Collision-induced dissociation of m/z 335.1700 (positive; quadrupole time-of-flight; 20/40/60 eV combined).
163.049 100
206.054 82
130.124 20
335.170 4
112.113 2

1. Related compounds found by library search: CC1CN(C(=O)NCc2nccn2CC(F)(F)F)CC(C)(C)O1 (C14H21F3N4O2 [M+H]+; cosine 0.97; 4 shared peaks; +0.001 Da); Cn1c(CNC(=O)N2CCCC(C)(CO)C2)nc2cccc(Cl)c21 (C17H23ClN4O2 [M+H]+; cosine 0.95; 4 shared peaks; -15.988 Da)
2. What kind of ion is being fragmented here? [M+H]+
3. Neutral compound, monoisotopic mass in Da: 334.1617
4. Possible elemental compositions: C18H29Cl2F (-0.9 ppm), C14H21F3N4O2 (+3.2 ppm), C14H24F2N4OS (-3.5 ppm), C14H27N2O5P (-9.1 ppm); 35 CHNOPSFCl formulas within 10 ppm
5. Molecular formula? C14H21F3N4O2
6. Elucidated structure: CCC1CN(C(=O)NCc2nccn2CC(F)(F)F)CC(C)O1
